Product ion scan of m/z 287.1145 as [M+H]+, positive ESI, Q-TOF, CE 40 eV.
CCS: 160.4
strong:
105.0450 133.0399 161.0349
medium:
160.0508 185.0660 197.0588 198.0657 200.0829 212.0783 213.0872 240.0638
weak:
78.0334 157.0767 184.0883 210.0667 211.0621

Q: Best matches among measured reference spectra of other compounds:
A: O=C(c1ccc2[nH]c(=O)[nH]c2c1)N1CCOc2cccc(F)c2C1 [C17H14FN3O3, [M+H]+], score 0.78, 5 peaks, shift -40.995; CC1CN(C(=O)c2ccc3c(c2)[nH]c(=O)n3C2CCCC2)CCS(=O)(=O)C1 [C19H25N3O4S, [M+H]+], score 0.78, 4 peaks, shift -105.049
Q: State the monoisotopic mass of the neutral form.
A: 286.1066
Q: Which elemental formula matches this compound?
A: C14H14N4O3
Q: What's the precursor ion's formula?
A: C14H15N4O3+
Q: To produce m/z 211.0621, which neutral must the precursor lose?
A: C3H8O2
Q: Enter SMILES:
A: COCC1(c2noc(-c3cccc4[nH]c(=O)[nH]c34)n2)CC1
Q: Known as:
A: 4-{3-[1-(methoxymethyl)cyclopropyl]-1,2,4-oxadiazol-5-yl}-2,3-dihydro-1H-1,3-benzodiazol-2-one
